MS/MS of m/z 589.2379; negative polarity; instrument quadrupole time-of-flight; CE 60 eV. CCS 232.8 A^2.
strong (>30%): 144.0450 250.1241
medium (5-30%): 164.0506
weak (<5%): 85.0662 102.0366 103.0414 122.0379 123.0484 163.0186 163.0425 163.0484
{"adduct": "[2M-H]-", "formula": "C15H18FNO4", "smiles": "O=C(O)Cc1ccc(NC(=O)COC2CCCC2)cc1F"}
